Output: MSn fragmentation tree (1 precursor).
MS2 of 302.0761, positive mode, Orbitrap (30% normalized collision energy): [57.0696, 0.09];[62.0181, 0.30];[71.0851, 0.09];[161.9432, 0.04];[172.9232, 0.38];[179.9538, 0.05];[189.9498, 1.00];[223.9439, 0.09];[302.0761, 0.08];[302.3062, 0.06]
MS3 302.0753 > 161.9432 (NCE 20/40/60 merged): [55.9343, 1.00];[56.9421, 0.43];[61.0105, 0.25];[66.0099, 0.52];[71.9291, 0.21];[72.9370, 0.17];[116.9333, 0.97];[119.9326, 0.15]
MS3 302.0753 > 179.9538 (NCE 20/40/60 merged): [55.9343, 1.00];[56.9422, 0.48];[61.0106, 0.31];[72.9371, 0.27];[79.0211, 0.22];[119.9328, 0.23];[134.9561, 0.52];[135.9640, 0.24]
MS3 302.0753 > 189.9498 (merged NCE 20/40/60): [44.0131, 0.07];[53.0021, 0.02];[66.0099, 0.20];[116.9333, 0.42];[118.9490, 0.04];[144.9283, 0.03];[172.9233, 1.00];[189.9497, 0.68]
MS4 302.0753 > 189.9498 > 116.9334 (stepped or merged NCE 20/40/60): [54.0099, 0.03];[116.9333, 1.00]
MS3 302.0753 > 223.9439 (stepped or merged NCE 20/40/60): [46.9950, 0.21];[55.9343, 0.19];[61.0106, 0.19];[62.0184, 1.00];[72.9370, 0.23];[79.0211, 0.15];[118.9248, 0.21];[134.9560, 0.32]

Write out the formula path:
C13H21BrNO2+ -(C8H16)-> C5H5BrNO2+ -(C2H3NO2)-> C3H2Br+
Adduct: [M+H]+
Formula: C13H20BrNO2
Smiles: CC(C)CCCC(C)NC(=O)c1ccc(Br)o1
